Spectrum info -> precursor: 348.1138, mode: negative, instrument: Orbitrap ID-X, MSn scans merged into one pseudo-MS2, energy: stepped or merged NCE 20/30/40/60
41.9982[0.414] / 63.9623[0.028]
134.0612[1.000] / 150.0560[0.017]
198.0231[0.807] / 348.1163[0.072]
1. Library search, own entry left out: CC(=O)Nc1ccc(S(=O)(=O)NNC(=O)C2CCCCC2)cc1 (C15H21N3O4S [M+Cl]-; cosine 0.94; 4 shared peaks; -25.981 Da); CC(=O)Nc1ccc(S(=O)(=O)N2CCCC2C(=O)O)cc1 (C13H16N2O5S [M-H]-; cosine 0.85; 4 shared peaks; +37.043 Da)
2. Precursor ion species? [M-H]-
3. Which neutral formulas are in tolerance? C15H19N5O3S (+0.6 ppm), C8H25ClN7O2PS (-1.7 ppm), C10H14F3N9O2 (-3.4 ppm); 41 CHNOPSFCl formulas within 5 ppm
4. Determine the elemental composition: C15H19N5O3S
5. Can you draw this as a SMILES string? Cc1ccc(S(=O)(=O)N2CCCC2c2nncn2C)cc1C(N)=O
6. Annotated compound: 2-methyl-5-{[2-(4-methyl-4H-1,2,4-triazol-3-yl)pyrrolidin-1-yl]sulfonyl}benzamide
